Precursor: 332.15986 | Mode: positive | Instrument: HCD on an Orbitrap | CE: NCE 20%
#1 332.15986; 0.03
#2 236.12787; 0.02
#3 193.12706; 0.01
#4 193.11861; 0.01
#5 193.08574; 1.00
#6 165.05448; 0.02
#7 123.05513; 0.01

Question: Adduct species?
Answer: [M+H]+
Question: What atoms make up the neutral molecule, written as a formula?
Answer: C17H21N3O4
Question: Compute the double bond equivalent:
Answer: 9
Question: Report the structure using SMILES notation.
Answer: CCOc1ccc(C(=O)NCCn2ncccc2=O)cc1OCC
